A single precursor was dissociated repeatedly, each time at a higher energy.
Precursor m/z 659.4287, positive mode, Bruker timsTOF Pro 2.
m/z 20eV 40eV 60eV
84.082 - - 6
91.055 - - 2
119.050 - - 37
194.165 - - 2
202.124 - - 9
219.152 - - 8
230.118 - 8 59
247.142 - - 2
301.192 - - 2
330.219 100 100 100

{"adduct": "[2M+H]+", "formula": "C19H27N3O2", "smiles": "Cc1ccc(C(=O)N2CCCC(C(=O)N3CCCC(N)C3)C2)cc1"}
